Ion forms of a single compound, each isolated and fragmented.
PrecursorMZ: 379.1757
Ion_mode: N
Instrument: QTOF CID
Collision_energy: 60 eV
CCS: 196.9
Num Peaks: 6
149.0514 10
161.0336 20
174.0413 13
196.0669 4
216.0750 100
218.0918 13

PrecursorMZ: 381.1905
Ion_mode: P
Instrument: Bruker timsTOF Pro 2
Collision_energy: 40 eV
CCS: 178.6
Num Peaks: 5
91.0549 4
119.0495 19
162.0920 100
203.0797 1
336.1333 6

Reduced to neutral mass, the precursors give 380.1830 from 379.1757 as [M-H]-; 380.1832 from 381.1905 as [M+H]+.
Determine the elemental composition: C19H23F3N4O. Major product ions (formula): from the [M+H]+ precursor, 336.1333 C17H17F3N3O+, 162.0920 C10H12NO+, 119.0495 C8H7O+. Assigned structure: CN(C)Cc1ccccc1C(=O)N1CCCC(c2ncc(C(F)(F)F)[nH]2)C1.
